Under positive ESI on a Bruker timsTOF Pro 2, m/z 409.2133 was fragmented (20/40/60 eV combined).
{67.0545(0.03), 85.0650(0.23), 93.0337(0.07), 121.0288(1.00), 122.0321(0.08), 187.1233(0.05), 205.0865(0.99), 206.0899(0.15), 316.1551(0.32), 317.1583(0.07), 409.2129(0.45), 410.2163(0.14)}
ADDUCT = [M+H]+
NEUTRAL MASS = 408.2049
FORMULA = C24H28N2O4
FRAGMENTS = 316.1551 C18H22NO4+; 205.0865 C12H13O3+; 121.0288 C7H5O2+; 93.0337 C6H5O+; 85.0650 C5H9O+
SMILES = O=C(Nc1ccccc1)C1CCN(C(=O)c2ccc(OCC3CCCO3)cc2)CC1
NAME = 1-{4-[(oxolan-2-yl)methoxy]benzoyl}-N-phenylpiperidine-4-carboxamide
